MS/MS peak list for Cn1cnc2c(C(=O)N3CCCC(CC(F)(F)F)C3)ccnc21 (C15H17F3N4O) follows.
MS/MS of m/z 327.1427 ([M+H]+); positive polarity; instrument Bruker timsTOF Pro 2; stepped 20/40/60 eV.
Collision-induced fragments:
large, 30-100%: 132.0564 160.0514 [C8H6N3O+] 327.1435 [C15H18F3N4O+]
medium, 5-30%: 105.0456
small, 0-5%: 91.0298 150.0669
Ion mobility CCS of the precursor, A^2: 168.8
